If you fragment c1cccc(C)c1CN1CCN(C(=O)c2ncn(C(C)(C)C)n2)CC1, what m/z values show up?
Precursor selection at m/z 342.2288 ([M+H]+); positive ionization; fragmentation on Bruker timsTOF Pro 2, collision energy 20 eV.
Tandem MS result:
{"mz_values": [105.0707, 180.0884, 182.1044, 286.1666, 342.2292], "intensity_values": [34, 9, 2, 100, 77]}
